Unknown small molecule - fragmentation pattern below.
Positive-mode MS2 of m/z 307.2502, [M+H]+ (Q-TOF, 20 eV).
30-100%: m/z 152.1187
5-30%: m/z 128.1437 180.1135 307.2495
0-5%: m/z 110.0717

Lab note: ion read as [M+H]+, so M = 307.2502 - 1.0073 = 306.2429 Da.
My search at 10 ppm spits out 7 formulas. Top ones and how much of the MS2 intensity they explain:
C15H35N2O2P -2.3 ppm, 100%
C17H30N4O +3.1 ppm, 100%
C10H27FN10 +8.2 ppm, 18%
Rather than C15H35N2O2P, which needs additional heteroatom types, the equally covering C17H30N4O is selected (+3.1 ppm, RDBE 5).
Fragment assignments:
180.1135 C9H14N3O+, loss of C8H17N
152.1187 C8H14N3+, loss of C9H17NO
128.1437 C8H18N+, loss of C9H13N3O
Interpreted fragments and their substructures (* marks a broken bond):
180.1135 *C(=O)C(C)Nc1ccn(C(C)C)n1
152.1187 *C(C)Nc1ccn(C(C)C)n1
128.1437 *N(CC)C1CCCCC1
Best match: CCN(C(=O)C(C)Nc1ccn(C(C)C)n1)C1CCCCC1 [C17H30N4O]
